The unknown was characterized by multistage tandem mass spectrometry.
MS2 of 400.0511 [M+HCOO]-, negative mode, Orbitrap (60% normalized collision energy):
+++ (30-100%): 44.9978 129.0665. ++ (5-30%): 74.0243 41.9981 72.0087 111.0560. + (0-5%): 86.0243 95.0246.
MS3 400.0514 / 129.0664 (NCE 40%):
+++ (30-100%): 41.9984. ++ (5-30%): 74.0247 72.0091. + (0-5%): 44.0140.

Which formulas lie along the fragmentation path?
C15H19BrN3O5-, minus C10H10BrNO3 gives C5H9N2O2-
Best-fit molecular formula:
C14H18BrN3O3
Resolved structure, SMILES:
NC(=O)C1CN(C(=O)NC(C)c2ccc(Br)cc2)CCO1
Compound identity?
N4-[(1R)-1-(4-bromophenyl)ethyl]morpholine-2,4-dicarboxamide
